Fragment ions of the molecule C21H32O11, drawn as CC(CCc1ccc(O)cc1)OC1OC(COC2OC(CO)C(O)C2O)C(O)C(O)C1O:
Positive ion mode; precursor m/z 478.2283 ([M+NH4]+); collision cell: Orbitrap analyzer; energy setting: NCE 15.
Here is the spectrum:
85.028 99 C4H5O2+
107.049 533 C7H7O+
127.039 102 C6H7O3+
133.050 186 C5H9O4+
145.050 249 C6H9O4+
149.096 999 C10H13O+
150.076 172
163.060 184 C6H11O5+
173.097 130 C12H13O+
191.107 92 C12H15O2+
209.118 136 C12H17O3+
215.107 324 C14H15O2+
233.118 351 C14H17O3+
245.118 133 C15H17O3+
257.118 240 C16H17O3+
259.081 215 C11H15O7+
275.128 485 C16H19O4+
293.139 131 C16H21O5+
295.103 273 C11H19O9+
329.160 458 C16H25O7+
